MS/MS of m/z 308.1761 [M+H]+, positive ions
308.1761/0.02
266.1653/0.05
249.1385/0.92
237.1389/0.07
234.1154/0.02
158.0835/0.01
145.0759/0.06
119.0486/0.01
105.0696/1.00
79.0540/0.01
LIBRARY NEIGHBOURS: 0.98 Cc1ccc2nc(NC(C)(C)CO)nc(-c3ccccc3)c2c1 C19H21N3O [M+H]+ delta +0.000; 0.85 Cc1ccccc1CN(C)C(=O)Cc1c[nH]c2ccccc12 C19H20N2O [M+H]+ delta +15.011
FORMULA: C19H21N3O
SMILES: CC(=O)NCCc1nc2ccccc2n1CCc1ccccc1
INSTRUMENT: Orbitrap ID-X
COLLISION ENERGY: NCE 45%
